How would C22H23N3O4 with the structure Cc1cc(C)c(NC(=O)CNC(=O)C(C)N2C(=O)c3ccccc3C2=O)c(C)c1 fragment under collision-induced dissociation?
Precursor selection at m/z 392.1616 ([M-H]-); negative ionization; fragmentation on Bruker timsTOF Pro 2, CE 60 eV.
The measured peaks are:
	134.098 : 0.120
	146.024 : 1.000
	157.088 : 0.021
	159.033 : 0.123
	173.108 : 0.116
	174.055 : 0.024
	191.118 : 0.063
Ion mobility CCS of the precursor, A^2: 203.9
